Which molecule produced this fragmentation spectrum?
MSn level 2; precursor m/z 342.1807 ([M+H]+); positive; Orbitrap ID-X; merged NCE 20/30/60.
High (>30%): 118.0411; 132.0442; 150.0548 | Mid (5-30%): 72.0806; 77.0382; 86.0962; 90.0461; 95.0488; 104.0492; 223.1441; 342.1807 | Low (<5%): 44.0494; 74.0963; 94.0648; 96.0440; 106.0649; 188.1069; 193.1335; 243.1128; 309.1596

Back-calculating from [M+H]+, 342.1807 - 1.0073 yields a neutral mass of 341.1734 Da.
Candidates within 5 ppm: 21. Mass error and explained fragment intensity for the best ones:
C13H24N7O2P +1.5 ppm, 99%
C19H23N3O3 -1.5 ppm, 100%
C12H20FN9O2 +3.0 ppm, 99%
C16H24FN3O4 -4.9 ppm, 98%
We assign C19H23N3O3, which fits the MS/MS peaks best (-1.5 ppm; RDBE = 10).
Fragment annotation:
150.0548 C8H8NO2+, loss of C11H16N2O
132.0442 C8H6NO+, loss of C11H18N2O2
104.0492 C7H6N+, loss of C12H18N2O3
95.0488 C6H7O+, loss of C13H17N3O2
90.0461 C7H6+, loss of C12H18N3O3
Proposed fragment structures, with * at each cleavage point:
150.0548 *Cc1ccc(C(=O)NO)cc1
132.0442 *Cc1ccc(C(=O)N*)cc1
90.0461 *Cc1ccc(*)cc1
The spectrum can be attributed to Nexturastat A, C19H23N3O3, CCCCN(Cc1ccc(C(=O)NO)cc1)C(=O)Nc1ccccc1.
A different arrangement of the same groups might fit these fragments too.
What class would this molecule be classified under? Benzenoids > Benzene and substituted derivatives > N-phenylureas
